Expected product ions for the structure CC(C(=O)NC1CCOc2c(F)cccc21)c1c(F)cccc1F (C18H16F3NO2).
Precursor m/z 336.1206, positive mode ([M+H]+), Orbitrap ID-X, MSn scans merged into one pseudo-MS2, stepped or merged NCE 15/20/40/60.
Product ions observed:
productMz=44.013, y=16 | productMz=75.023, y=16 | productMz=77.039, y=20 | productMz=95.049, y=21 | productMz=103.054, y=53 | productMz=119.049, y=11 | productMz=121.045, y=15 | productMz=123.060, y=35 | productMz=141.051, y=54 | productMz=151.055, y=45 | productMz=186.073, y=100
